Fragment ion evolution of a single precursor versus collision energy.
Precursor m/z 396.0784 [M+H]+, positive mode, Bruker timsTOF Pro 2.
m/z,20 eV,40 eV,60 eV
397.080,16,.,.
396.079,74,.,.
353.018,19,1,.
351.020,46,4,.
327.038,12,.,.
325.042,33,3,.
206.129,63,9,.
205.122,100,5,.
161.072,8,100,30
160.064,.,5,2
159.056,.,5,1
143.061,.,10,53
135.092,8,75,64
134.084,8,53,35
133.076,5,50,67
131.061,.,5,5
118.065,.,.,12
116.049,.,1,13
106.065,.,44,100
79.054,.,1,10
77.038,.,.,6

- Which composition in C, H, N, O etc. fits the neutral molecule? C17H18ClN3O4S
- Please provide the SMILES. c1cc(Cl)c(O)c(S(=O)(=O)Nc2ccc3c(c2)N(C(=O)NCC)CC3)c1
- Common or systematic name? 6-(3-chloro-2-hydroxybenzenesulfonamido)-N-ethyl-2,3-dihydro-1H-indole-1-carboxamide
